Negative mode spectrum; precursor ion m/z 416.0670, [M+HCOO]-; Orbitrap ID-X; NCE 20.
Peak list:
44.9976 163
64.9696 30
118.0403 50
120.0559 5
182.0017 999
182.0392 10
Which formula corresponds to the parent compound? C16H13N5O4S
What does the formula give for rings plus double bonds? 13
What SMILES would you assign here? n12cnnc1ccc(S(=O)(=O)N(CC#N)c1ccc3c(c1)OCCO3)c2
What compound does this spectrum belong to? N-(CYANOMETHYL)-N-(2,3-DIHYDRO-1,4-BENZODIOXIN-6-YL)-[1,2,4]TRIAZOLO[4,3-A]PYRIDINE-6-SULFONAMIDE
